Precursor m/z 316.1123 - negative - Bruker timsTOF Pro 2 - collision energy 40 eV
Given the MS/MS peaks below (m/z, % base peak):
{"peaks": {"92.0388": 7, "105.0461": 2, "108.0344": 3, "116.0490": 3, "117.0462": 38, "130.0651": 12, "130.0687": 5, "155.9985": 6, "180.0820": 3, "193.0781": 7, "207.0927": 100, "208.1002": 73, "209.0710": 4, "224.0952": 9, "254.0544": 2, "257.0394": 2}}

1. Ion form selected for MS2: [M-H]-
2. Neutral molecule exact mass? 317.1198
3. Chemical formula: C16H19N3O2S
4. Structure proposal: CN(C)S(=O)(=O)c1ccc(NCC2Cc3ccccc32)nc1
